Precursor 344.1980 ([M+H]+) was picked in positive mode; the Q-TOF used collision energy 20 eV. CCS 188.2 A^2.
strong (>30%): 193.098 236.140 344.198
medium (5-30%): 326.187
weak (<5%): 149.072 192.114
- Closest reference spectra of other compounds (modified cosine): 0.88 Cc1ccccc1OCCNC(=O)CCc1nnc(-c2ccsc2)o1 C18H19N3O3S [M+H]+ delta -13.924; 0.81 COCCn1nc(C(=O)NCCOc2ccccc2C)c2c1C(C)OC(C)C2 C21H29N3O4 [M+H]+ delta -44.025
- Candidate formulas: C19H25N3O3 (+3.3 ppm), C16H29N3O3S (-6.5 ppm), C9H29N9OS2 (-8.5 ppm); 39 CHNOPSFCl formulas within 10 ppm
- MolecularFormula: C19H25N3O3
- Looking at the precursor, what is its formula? C19H26N3O3+
- Key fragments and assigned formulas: 326.187 C19H24N3O2+, 236.140 C12H18N3O2+, 193.098 C10H13N2O2+
- Annotated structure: Cc1ccccc1OCCNC(=O)c1nn(C)c2c1CC(C)OC2C
